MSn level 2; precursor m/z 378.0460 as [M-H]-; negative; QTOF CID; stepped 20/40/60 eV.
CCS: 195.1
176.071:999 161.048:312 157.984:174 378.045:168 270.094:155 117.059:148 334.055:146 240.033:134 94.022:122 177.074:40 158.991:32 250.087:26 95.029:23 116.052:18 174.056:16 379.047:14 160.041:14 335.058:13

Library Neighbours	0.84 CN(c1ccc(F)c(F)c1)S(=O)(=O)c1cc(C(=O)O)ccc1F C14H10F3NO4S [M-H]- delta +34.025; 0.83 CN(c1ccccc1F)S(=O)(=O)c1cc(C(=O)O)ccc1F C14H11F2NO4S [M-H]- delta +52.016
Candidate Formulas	C15H8F3N5O4 (+1.2 ppm), C17H14FNO6S (+1.8 ppm), C11H12F6N3O3P (+3.2 ppm), C9H13ClF3N5O6 (+6.9 ppm), C13H7F6N5O2 (+7.6 ppm); 157 CHNOPSFCl formulas within 10 ppm
Formula	C17H14FNO6S
Fragments	176.071 C10H10NO2-; 157.984 C6H3FO2S-; 117.059 C8H7N-
Smiles	c1c(C(=O)OC)ccc2c1CCN2S(=O)(=O)c1cc(C(=O)O)ccc1F
Name	4-fluoro-3-{[5-(methoxycarbonyl)-2,3-dihydro-1H-indol-1-yl]sulfonyl}benzoic acid
